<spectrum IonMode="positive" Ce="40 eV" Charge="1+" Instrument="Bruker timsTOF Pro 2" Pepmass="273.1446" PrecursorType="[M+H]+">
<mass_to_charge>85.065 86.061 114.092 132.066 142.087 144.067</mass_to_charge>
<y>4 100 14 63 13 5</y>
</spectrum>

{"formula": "C12H20N2O5", "smiles": "CC(C)(C)C(=O)NCC(=O)N1CCOC(C(=O)O)C1"}
